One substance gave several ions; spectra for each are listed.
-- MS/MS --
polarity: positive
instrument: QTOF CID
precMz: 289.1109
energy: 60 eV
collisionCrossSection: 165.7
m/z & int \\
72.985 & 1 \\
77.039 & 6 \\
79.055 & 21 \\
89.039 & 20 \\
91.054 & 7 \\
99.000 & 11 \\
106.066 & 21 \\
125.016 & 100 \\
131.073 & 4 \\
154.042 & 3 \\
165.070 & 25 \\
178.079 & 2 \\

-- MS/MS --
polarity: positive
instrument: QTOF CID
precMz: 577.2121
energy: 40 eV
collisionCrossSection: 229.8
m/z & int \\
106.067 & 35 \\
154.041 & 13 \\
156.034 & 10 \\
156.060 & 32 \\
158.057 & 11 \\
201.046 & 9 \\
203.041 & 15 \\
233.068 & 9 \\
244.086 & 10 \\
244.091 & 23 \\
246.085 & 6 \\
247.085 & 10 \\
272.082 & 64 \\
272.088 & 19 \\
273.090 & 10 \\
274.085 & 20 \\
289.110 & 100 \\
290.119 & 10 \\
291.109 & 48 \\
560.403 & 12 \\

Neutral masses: 288.1036 from 289.1109 as [M+H]+; 288.1024 from 577.2121 as [2M+H]+.
1. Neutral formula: C16H17ClN2O
2. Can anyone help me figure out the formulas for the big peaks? from the [2M+H]+ precursor, 289.110 C16H18ClN2O+, 154.041 C8H9ClN+, 106.067 C7H8N+
3. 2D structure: CN(Cc1ccccc1Cl)C(=O)C(N)c1ccccc1
